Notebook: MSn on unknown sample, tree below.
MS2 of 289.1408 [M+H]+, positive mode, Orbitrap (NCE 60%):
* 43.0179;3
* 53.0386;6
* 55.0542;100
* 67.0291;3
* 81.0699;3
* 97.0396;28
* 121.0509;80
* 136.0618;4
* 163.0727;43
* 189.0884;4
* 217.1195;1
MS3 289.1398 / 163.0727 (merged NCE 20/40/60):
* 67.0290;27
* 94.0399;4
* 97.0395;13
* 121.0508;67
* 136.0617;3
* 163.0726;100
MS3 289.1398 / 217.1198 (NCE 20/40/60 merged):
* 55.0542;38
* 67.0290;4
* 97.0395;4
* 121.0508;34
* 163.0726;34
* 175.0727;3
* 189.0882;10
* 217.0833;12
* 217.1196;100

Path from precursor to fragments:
C13H17N6O2+, minus C7H10O2 gives C6H7N6+
C13H17N6O2+, minus C3H4O2 gives C10H13N6+
Q: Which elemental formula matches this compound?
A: C13H16N6O2
Q: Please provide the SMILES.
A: C(OC(C)C(=O)Nc1ncnn1-c1ncccn1)C1CC1
